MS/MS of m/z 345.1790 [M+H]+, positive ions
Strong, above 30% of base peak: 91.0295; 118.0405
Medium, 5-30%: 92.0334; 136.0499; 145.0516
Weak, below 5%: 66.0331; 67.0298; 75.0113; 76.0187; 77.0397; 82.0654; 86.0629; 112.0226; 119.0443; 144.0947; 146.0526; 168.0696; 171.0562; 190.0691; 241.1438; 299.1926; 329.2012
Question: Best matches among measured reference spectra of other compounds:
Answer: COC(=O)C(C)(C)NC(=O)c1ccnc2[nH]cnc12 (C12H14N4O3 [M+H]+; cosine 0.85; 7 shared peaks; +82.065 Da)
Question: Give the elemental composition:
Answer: C15H20N8O2
Question: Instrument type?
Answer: Bruker timsTOF Pro 2
Question: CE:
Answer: 60 eV
Question: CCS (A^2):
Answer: 181.1
